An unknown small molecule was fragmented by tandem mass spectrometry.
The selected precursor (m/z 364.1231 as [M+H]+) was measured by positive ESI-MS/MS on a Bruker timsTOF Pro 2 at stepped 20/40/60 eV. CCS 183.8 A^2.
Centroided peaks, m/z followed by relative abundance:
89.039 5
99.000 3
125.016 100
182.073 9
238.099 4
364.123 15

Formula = C18H19ClFN3O2
Smiles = CCN(CC(=O)Nc1ccc(F)c(C(N)=O)c1)Cc1ccc(Cl)cc1
